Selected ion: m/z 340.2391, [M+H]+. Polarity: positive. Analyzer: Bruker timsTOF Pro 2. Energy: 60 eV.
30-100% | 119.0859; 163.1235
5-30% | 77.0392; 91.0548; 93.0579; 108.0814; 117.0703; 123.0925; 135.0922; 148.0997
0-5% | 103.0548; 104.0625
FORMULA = C21H29N3O
SMILES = CCn1cnc2c1CCN(Cc1cc(C)ccc1C)C21CCOCC1
